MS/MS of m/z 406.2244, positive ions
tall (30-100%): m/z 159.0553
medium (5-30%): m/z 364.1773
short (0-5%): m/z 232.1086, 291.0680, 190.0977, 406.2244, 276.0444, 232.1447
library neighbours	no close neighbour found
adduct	[M+H]+
candidate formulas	C11H30F2N9O3P (-1.5 ppm), C23H27N5O2 (+1.6 ppm), C22H32ClN3O2 (-2.9 ppm), C17H29F2N5O4 (-4.0 ppm), C22H31NO6 (+4.9 ppm); 34 CHNOPSFCl formulas within 5 ppm
formula	C23H27N5O2
fragments	364.1773 C20H22N5O2+, 159.0553 C9H7N2O+
smiles	Cc1nc2ccc(C(=O)N3CCC4(CC3)CC(=O)c3c(cnn3C(C)C)C4)cc2[nH]1
instrument	Orbitrap ID-X
collision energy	45% (normalized)
